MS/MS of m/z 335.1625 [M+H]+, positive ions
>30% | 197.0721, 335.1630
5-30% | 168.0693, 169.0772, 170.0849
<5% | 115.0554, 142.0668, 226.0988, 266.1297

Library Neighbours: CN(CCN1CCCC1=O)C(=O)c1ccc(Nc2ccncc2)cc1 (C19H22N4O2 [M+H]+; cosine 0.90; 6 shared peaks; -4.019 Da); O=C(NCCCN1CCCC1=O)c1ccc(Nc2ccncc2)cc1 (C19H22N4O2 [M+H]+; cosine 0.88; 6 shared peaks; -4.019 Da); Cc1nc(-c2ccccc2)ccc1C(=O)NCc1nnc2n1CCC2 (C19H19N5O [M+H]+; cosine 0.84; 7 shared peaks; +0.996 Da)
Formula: C18H18N6O
Smiles: Cc1nc2n(n1)CCN(C(=O)c1ccc(Nc3ccncc3)cc1)C2
Name: N-(4-{2-methyl-5H,6H,7H,8H-[1,2,4]triazolo[1,5-a]pyrazine-7-carbonyl}phenyl)pyridin-4-amine
Instrument: Bruker timsTOF Pro 2
Collision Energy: stepped 20/40/60 eV
Ccs: 194.6
